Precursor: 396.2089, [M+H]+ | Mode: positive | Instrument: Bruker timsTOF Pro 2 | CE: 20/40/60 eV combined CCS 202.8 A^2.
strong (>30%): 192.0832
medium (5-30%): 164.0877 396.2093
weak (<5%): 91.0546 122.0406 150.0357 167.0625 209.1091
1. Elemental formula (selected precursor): C23H27FN3O2+
2. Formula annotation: C23H26FN3O2
3. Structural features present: amide; lactam; aniline nitrogen; benzene ring; pyrrolidine; aryl fluoride
4. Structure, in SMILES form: O=C(NC1CCCN(Cc2ccccc2)C1=O)c1ccc(N2CCCC2)c(F)c1
